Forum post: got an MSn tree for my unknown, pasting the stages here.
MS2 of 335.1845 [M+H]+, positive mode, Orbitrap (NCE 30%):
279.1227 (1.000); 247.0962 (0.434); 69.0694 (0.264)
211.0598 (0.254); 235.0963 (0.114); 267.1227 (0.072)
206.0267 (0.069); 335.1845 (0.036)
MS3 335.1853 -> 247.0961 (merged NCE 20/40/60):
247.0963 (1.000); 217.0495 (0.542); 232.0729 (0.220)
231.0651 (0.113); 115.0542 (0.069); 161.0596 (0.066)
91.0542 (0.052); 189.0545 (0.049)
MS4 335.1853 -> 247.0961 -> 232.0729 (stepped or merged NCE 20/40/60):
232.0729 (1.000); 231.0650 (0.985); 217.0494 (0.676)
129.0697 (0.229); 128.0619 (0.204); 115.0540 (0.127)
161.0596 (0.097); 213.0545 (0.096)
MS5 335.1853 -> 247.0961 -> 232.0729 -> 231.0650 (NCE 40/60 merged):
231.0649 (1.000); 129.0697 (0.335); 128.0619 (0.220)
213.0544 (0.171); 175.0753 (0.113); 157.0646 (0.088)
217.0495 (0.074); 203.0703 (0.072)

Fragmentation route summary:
C19H27O5+ -(C5H12O)-> C14H15O4+ -(CH3)-> C13H12O4+ -(H)-> C13H11O4+
{"formula": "C19H26O5", "smiles": "COC(=O)c1c2c(c(OC)c3c1CCC(C)(C)O3)OC(C)(C)CC2"}
